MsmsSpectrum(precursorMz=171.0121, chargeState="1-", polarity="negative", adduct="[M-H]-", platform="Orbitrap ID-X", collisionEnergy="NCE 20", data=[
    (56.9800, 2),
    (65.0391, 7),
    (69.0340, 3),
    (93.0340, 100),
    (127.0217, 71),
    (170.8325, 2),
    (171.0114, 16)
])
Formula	C7H8O3S
Smiles	Cc1ccc(C(O)C(=O)O)s1
